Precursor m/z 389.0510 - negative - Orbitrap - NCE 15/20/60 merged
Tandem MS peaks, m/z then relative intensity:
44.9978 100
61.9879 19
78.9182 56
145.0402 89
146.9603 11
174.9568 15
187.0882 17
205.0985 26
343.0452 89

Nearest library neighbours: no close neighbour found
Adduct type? [M+HCOO]-
neutral_monoisotopic_mass: 344.0524
Proposed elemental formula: C17H17BrN2O
Annotated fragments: 343.0452 C17H16BrN2O-; 187.0882 C11H11N2O-; 145.0402 C8H5N2O-
Suggested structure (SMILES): CCCN1C(=O)c2ccccc2NC1c1ccc(Br)cc1
